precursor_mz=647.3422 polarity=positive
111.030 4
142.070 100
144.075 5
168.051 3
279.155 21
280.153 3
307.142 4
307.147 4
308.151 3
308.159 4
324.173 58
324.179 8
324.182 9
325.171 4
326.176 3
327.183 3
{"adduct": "[2M+H]+", "formula": "C16H25N3O2S", "fragments": "324.173 C16H26N3O2S+; 307.147 C16H23N2O2S+; 142.070 C7H12NS+", "rdbe": "6", "smiles": "C(=O)(NCC1CCC(C(N)=O)CC1)N(C)CCc1cccs1", "instrument": "Bruker timsTOF Pro 2", "collision_energy": "40 eV", "ccs": "250.3"}
